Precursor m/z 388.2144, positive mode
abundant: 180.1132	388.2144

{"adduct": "[M+H]+", "formula": "C20H26FN5O2", "fragments": "180.1132 C9H14N3O+", "smiles": "Cc1noc(C2CCN(CC(=O)N3CCN(c4ccccc4F)CC3)CC2)n1", "instrument": "Orbitrap ID-X", "collision_energy": "NCE 20"}
